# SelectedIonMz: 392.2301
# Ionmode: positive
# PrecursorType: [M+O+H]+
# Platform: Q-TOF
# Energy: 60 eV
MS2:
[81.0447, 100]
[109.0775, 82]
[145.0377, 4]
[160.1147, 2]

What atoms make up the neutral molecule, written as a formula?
C19H29N5O3
Annotated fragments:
145.0377 C8H5N2O+, 109.0775 C6H9N2+, 81.0447 C4H5N2+
Going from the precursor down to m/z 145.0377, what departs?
C11H25N3O3
Detected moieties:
methoxy; tertiary amine; piperidine; pyrazole
Annotated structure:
n1(CC)cc(CN2CCC(OC)(c3nc(C4CCOCC4)no3)CC2)cn1
